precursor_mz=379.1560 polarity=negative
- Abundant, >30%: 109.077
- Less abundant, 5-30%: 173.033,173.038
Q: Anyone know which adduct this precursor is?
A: [M-H]-
Q: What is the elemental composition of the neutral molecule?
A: C16H24N6O3S
Q: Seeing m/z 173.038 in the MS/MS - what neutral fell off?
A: C10H14N4O
Q: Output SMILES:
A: Cc1cc(N2CCCC(NS(=O)(=O)c3c[nH]c(C(C)C)n3)C2=O)n(C)n1
Q: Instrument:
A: Bruker timsTOF Pro 2
Q: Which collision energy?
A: 40 eV
Q: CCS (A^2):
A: 197.9
